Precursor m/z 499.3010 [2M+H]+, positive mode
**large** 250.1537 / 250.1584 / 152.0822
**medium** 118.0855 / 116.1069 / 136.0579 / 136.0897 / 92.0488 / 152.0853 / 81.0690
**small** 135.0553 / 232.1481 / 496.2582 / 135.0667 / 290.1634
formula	C13H19N3O2
precursor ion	C26H39N6O4+
smiles	O=C(NCc1cccnc1)NC1(CO)CCCC1
instrument	Bruker timsTOF Pro 2
collision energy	20/40/60 eV combined
